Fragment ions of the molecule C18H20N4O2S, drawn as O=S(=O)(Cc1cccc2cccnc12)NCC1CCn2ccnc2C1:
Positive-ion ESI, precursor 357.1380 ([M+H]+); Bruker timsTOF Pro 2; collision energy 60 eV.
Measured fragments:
83.061 38
115.055 132
116.050 55
121.077 390
135.093 44
141.058 135
142.066 999
152.119 24
